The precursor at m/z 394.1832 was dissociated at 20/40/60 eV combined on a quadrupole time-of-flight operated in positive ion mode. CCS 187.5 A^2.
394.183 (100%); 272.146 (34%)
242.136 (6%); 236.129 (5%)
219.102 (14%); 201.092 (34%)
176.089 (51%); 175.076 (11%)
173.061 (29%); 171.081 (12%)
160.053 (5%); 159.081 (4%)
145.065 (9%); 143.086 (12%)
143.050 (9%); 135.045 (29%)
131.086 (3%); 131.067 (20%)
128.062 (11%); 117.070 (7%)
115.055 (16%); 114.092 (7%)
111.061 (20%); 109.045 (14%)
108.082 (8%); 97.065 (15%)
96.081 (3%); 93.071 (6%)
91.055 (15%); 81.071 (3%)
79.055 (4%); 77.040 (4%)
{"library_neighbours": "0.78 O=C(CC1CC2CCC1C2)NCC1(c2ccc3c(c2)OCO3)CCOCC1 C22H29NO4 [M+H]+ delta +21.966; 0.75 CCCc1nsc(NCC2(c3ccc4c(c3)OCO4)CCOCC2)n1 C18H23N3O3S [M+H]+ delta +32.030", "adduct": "[M+H]+", "candidate_formulas": "C15H31Cl2F2N3O2 (-0.5 ppm), C13H27ClF3N5O3 (+1.2 ppm), C21H25F2NO4 (+1.9 ppm), C16H25F6NO3 (+5.2 ppm); 85 CHNOPSFCl formulas within 10 ppm", "formula": "C21H25F2NO4", "fragments": "272.146 C14H20F2NO2+, 176.089 C8H12F2NO+, 131.067 C7H9F2+", "smiles": "O=C(NCC1(c2ccc3c(c2)OCO3)CCOCC1)C1CCCC2C1C2(F)F"}
